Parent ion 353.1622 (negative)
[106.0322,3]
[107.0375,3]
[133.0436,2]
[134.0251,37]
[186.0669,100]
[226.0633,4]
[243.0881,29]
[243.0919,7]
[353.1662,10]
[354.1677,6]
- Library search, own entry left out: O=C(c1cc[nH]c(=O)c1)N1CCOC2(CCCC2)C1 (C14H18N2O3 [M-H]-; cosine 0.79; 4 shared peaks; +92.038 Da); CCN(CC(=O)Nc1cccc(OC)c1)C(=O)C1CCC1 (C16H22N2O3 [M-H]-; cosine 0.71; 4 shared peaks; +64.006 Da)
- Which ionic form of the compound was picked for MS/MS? [M-H]-
- Formula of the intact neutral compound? C19H22N4O3
- Annotated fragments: 106.0322 C6H4NO-
- Can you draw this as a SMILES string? O=C(CN1CCCCCCC1=O)Nc1ccc(Oc2cnccn2)cc1
- Instrument: Bruker timsTOF Pro 2
- CE: 40 eV
- CCS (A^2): 195.3
